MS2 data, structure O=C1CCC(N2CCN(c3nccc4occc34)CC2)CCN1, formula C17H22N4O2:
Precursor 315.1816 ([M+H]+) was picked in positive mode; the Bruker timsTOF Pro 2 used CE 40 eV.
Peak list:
112.0763 <0.22> <C6H10NO+>
118.0291 <0.03> <C7H4NO+>
126.0919 <0.04> <C7H12NO+>
135.0556 <0.02> <C7H7N2O+>
138.0920 <0.02> <C8H12NO+>
155.1183 <0.02> <C8H15N2O+>
161.0715 <1.00> <C9H9N2O+>
187.0872 <0.18> <C11H11N2O+>
189.1024 <0.02> <C11H13N2O+>
204.1138 <0.04> <C11H14N3O+>
297.1721 <0.03> <C17H21N4O+>
Ion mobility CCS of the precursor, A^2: 167.3
